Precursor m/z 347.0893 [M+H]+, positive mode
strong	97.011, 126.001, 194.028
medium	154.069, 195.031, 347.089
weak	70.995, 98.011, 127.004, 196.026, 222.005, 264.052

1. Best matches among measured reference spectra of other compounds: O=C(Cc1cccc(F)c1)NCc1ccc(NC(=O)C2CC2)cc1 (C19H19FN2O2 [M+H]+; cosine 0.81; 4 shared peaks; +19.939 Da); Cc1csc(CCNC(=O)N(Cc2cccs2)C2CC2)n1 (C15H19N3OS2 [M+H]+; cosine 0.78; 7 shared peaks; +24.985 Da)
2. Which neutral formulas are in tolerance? C15H23O3PS2 (-1.7 ppm), C17H18N2O2S2 (+3.0 ppm), C14H14ClF3N4O (+3.5 ppm), C13H18N2O7S (-4.2 ppm), C12H23ClO7S (-9.5 ppm); 112 CHNOPSFCl formulas within 10 ppm
3. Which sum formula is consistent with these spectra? C17H18N2O2S2
4. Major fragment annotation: 194.028 C9H8NO2S+; 126.001 C5H4NOS+; 97.011 C5H5S+
5. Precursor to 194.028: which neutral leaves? C8H11NS
6. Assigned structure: O=C(Nc1ccc(C(=O)N(Cc2ccsc2)C2CC2)s1)C1CC1
7. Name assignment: 5-cyclopropaneamido-N-cyclopropyl-N-[(thiophen-3-yl)methyl]thiophene-2-carboxamide
8. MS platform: Bruker timsTOF Pro 2
9. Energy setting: stepped 20/40/60 eV
